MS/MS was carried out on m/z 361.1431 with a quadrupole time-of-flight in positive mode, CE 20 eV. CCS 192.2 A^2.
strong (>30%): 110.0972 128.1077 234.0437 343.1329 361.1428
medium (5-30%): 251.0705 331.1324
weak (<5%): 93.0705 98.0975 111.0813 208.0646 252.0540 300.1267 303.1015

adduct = [M+H]+
neutral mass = 360.1353
precursor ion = C18H22ClN4O2+
fragments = 234.0437 C11H9ClN3O+; 128.1077 C7H14NO+; 110.0972 C7H12N+
formula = C18H21ClN4O2
rdbe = 10
groups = urea, benzene ring, pyrazole, aryl chloride
smiles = Cc1cc(NC(=O)NC23CC2COC3(C)C)nn1-c1cccc(Cl)c1
